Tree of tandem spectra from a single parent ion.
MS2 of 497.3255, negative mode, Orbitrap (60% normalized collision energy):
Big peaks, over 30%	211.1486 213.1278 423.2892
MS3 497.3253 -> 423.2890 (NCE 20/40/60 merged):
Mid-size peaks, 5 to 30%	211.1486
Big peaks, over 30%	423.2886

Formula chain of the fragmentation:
C31H45O5- -(C3H6O2)-> C28H39O3-
ADDUCT	[M-H]-
FORMULA	C31H46O5
CLASS	Prenol lipids / Triterpenoids
NP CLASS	Terpenoids; Triterpenoids; Lanostane, Tirucallane and Euphane triterpenoids
SMILES	C=C(CCC(C(=O)O)C1C(O)CC2(C)C3=CCC(C(=C)C)C(C)(CCC(=O)O)C3=CCC12C)C(C)C
NAME	Poricoic acid A
